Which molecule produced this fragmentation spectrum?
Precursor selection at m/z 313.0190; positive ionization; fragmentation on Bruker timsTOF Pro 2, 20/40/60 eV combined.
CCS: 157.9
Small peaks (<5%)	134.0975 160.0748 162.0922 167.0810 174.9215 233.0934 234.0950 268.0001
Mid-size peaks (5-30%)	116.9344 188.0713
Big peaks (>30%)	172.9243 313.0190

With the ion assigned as [M+H]+, the free molecule has mass 313.0190 - 1.0073 = 312.0117.
Elemental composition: C12H13BrN2O3, +2.5 ppm, RDBE 7.
My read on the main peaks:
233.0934 C12H13N2O3+, loss of hydrogen bromide (BrH)
188.0713 C11H10NO2+, loss of CH4BrNO
172.9243 C5H2BrO2+, loss of C7H12N2O
160.0748 C10H10NO+, loss of C2H4BrNO2
116.9344 C3H2Br+, loss of C9H12N2O3
Formula C12H13BrN2O3 - structure N1(C(=O)c2occc2Br)CCCC2C(=O)NCC21.
